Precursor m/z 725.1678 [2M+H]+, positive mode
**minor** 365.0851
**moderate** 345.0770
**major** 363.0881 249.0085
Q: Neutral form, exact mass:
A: 362.0797
Q: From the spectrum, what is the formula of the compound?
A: C14H14N6O4S
Q: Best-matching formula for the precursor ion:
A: C28H29N12O8S2+
Q: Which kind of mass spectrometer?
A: Bruker timsTOF Pro 2
Q: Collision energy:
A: 40 eV
Q: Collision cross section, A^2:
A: 244.1
